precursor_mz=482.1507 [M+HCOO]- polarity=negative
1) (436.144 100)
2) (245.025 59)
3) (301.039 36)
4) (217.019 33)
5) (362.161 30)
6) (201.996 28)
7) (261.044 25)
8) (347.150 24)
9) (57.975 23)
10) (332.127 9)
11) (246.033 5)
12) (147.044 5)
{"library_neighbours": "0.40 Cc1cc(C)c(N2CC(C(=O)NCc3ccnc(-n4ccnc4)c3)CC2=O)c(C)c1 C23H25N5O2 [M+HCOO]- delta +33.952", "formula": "C22H23N5O3S", "precursor_ion": "C23H24N5O5S-", "fragments": "436.144 C22H22N5O3S-; 301.039 C13H9N4O3S-; 261.044 C11H9N4O2S-; 246.033 C11H8N3O2S-; 217.019 C9H5N4OS-; 57.975 CNS-", "rdbe": "14", "smiles": "c1cc(OC)c2oc(-c3nnc(SCC(=O)Nc4ccccc4C(C)C)n3N)cc2c1", "instrument": "Orbitrap ID-X", "collision_energy": "NCE 15/20/60 merged"}
